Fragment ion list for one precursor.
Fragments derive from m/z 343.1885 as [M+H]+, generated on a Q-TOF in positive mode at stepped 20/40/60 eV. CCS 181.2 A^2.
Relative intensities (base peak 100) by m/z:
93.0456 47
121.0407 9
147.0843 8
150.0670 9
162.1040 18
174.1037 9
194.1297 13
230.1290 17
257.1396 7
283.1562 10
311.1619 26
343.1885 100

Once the [M+H]+ adduct is accounted for, M = 343.1885 - 1.0073 = 342.1812 Da.
Entry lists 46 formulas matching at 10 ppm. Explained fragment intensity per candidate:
C17H22N6O2 +2.3 ppm, 96%
C16H26N2O6 +6.2 ppm, 86%
C18H31O2PS +8.7 ppm, 90%
Note: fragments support C17H22N6O2 best. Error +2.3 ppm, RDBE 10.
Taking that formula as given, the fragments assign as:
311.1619 C16H19N6O+, loss of methanol (CH4O)
230.1290 C13H16N3O+, loss of C4H7N3O
194.1297 C10H16N3O+, loss of C7H7N3O
174.1037 C10H12N3+, loss of C7H11N3O2
162.1040 C9H12N3+, loss of C8H11N3O2
150.0670 C7H8N3O+, loss of C10H15N3O
93.0456 C5H5N2+, loss of C12H18N4O2
We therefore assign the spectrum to COCc1n[nH]c(C2CN(C(=O)c3cc(C)ncn3)CC2C2CC2)n1, a compound of formula C17H22N6O2.
